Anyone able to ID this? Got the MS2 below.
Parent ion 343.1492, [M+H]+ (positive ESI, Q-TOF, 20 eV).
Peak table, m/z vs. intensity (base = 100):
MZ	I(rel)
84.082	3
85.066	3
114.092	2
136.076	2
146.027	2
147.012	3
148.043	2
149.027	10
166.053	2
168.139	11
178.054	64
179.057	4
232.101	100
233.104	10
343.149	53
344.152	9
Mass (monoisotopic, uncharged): 342.1413. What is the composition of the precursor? C16H24FN2O3S+. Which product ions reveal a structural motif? 84.082 = tetrahydropyridinium (piperidine type). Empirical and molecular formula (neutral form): C16H23FN2O3S. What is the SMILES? O=S(=O)(CC1CCCO1)N1CCC(Nc2ccccc2F)CC1.
